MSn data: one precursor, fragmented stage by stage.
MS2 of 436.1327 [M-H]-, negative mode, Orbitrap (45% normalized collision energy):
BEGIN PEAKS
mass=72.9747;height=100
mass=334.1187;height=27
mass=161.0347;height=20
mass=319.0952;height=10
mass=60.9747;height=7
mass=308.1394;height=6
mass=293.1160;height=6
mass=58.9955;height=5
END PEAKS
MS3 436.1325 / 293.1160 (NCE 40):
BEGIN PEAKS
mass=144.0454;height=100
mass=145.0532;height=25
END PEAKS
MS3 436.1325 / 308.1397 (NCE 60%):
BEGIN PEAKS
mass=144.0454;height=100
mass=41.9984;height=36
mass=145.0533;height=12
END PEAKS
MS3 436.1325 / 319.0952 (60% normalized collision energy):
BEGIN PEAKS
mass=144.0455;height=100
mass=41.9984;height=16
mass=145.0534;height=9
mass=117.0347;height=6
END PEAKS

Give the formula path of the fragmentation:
C23H22N3O4S-, minus C5H4O2S gives C18H18N3O2-
{"formula": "C23H23N3O4S", "class": "Benzenoids / Benzene and substituted derivatives", "name": "N-(4-{[2-(5-METHOXY-1H-INDOL-3-YL)ETHYL]CARBAMOYL}PHENYL)-5,6-DIHYDRO-1,4-OXATHIINE-2-CARBOXAMIDE", "smiles": "COc1ccc2[nH]cc(CCNC(=O)c3ccc(NC(=O)C4=CSCCO4)cc3)c2c1"}
